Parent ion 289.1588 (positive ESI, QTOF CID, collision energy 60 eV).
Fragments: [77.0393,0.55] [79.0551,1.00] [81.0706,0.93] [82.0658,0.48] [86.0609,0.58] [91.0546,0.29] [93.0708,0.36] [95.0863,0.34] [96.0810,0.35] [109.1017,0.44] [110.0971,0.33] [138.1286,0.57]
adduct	[M+H]+
formula	C13H24N2O3S
smiles	O=S(=O)(N1CCOCC1)N1CCC2(CCCCC2)C1
name	2-(morpholine-4-sulfonyl)-2-azaspiro[4.5]decane
